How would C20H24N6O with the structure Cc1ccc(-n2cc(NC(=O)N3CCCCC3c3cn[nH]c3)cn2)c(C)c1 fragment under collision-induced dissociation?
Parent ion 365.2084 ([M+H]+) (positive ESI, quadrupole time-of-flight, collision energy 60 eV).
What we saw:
77.039	14	C6H5+
81.046	25	C4H5N2+
103.054	24	C8H7+
105.070	24	C8H9+
107.061	12	C6H7N2+
117.058	17	C8H7N+
130.066	22
132.081	27
144.074	100
156.067	23	C10H8N2+
159.092	38	C10H11N2+
170.073	13	C10H8N3+
172.064	31
199.075	56	C9H7N6+
214.098	32	C12H12N3O+
